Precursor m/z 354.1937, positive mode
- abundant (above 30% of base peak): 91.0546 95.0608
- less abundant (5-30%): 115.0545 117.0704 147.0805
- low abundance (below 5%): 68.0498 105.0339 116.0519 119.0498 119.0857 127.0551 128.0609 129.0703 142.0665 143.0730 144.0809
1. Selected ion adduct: [M+H]+
2. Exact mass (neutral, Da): 353.1852
3. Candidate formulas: C16H24FN5O3 (+0.3 ppm), C19H23N5O2 (+3.5 ppm), C15H28FNO7 (+4.1 ppm), C15H29ClFN3O3 (-4.9 ppm), C16H27N5O2S (-6.0 ppm); 33 CHNOPSFCl formulas within 10 ppm
4. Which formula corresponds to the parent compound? C19H23N5O2
5. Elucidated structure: CCn1c(C2OCCC2c2ccccc2)nn(Cc2ccnn2C)c1=O
6. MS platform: Bruker timsTOF Pro 2
7. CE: 60 eV
8. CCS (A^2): 181.4
